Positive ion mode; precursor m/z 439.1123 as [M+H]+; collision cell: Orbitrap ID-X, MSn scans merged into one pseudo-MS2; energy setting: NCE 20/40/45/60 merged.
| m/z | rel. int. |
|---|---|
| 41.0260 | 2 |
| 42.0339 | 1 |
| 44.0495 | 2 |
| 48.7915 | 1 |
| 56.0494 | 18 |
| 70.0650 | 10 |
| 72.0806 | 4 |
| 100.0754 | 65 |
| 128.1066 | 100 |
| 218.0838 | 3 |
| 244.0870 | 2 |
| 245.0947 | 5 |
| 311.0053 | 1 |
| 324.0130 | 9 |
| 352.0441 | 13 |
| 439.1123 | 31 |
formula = C22H23BrN4O
smiles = n1c2ccccc2n2cc(-c3ccc(Br)cc3)n(CCCN3CCOCC3)c12
